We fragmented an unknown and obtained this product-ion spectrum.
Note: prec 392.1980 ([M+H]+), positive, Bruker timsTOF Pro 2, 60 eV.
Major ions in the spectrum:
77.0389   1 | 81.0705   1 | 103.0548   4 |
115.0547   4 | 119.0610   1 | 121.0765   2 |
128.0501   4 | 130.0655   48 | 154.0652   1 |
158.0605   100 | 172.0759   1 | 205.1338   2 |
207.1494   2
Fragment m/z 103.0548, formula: C8H7+. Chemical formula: C23H25N3O3. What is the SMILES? O=C(Cc1cc2ccccc2[nH]c1=O)Nc1ccccc1N1CCC(CO)CC1.
